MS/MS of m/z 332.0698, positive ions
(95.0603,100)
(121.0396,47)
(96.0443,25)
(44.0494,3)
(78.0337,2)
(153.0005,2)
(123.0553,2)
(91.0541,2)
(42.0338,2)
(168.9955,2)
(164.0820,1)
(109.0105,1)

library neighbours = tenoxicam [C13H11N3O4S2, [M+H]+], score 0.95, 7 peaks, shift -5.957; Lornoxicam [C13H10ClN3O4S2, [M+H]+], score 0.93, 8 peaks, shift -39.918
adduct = [M+H]+
candidate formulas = C15H13N3O4S (-0.5 ppm), C9H12F3N3O7 (-0.6 ppm), C12H17ClF3NO2S (+1.4 ppm), C10H13F4N3O3S (+3.5 ppm), C10H8F3N7O3 (-4.7 ppm); 42 CHNOPSFCl formulas within 5 ppm
formula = C15H13N3O4S
fragments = 121.0396 C6H5N2O+, 95.0603 C5H7N2+
class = Organoheterocyclic compounds / Benzothiazines
name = piroxicam
smiles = CN1C(C(=O)Nc2ccccn2)=C(O)c2ccccc2S1(=O)=O
instrument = Orbitrap ID-X
collision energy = NCE 60
